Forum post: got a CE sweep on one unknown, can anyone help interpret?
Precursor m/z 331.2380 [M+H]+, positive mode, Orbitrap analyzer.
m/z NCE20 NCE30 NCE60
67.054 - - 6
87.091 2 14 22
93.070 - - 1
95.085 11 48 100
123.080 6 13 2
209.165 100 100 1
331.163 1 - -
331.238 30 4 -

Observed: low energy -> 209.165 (C12H21N2O+) base peak; high energy -> 95.085 (C7H11+) base peak.
Predicted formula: C20H30N2O2. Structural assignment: O=C(C1CC2CCC1C2)N1CCN(C(=O)C2CC3CCC2C3)CC1.
